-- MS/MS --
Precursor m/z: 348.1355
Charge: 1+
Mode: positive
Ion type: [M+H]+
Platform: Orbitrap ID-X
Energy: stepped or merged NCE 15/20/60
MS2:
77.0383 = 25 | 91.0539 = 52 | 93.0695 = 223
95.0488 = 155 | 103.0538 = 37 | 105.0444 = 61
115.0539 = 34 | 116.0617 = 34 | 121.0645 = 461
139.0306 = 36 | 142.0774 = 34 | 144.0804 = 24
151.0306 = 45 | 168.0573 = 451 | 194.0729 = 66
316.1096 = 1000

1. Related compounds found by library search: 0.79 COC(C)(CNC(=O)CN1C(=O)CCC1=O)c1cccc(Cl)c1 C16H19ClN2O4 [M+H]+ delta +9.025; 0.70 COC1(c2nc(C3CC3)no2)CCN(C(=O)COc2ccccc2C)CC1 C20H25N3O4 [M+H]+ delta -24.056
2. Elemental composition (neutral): C19H22ClNO3
3. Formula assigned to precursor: C19H23ClNO3+
4. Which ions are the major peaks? 316.1096 C18H19ClNO2+; 168.0573 C9H11ClN+; 121.0645 C8H9O+; 95.0488 C6H7O+; 93.0695 C7H9+
